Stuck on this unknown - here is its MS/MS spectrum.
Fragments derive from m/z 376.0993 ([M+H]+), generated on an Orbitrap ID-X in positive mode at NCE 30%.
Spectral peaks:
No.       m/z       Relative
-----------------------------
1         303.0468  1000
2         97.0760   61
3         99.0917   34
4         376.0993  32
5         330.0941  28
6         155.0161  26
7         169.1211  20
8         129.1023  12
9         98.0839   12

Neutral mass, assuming [M+H]+: 376.0993 - 1.0073 = 375.0920 Da.
Of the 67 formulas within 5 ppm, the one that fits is C14H21N3O5S2 (-0.6 ppm, RDBE 6).
What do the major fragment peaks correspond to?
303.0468 C11H15N2O4S2+, loss of C3H7NO
99.0917 C5H11N2+, loss of C9H11NO5S2
97.0760 C5H9N2+, loss of C9H13NO5S2
Formula C14H21N3O5S2 - structure CCNC(=O)CN1CCN(S(=O)(=O)c2cc(C(=O)O)sc2C)CC1.
